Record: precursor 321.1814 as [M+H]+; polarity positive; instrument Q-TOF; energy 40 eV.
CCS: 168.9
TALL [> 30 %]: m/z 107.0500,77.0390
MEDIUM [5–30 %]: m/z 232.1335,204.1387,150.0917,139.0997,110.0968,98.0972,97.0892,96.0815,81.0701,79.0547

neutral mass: 320.1736
precursor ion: C17H25N2O4+
fragments: 150.0917 C9H12NO+; 139.0997 C8H13NO+; 110.0968 C7H12N+; 107.0500 C7H7O+; 98.0972 C6H12N+; 96.0815 C6H10N+; 79.0547 C6H7+; 77.0390 C6H5+
diagnostic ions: 77.0390 = phenyl
formula: C17H24N2O4
rdbe: 7
groups: carboxylic acid; amide; tertiary amine; benzene ring
smiles: c1ccc(OCC(=O)N2CCCC(N(C)CC(=O)O)CC2)cc1
name: 2-{methyl[1-(2-phenoxyacetyl)azepan-4-yl]amino}acetic acid
